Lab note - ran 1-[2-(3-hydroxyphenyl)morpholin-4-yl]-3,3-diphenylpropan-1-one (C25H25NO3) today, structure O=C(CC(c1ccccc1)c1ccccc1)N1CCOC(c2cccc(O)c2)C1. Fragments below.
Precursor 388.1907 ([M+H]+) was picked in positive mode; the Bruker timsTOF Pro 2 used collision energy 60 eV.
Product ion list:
167.086|999[C13H11+] 152.062|768 165.070|754[C13H9+] 151.055|65 91.055|47[C7H7+]
141.071|36 107.050|31[C7H7O+] 135.068|28[C8H9NO+] 128.062|24[C10H8+]
CCS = 197.3
